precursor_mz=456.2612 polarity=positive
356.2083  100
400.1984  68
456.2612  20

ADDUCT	[M+H]+
FORMULA	C24H33N5O4
SMILES	Cc1cc(N2CCN(C3CC(C(=O)O)N(C(=O)OC(C)(C)C)C3)CC2)n(-c2ccccc2)n1
INSTRUMENT	Orbitrap ID-X
COLLISION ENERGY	NCE 20%
